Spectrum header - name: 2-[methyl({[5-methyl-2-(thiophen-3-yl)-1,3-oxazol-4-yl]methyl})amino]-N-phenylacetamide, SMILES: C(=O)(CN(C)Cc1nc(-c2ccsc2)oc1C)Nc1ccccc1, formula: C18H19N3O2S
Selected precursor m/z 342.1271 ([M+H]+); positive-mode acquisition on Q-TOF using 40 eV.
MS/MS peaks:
DOMINANT (> 30 %)	110.0064 178.0328
INTERMEDIATE (5–30 %)	180.0299
MINOR (≤ 5 %)	69.0341
Ion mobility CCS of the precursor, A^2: 182.4
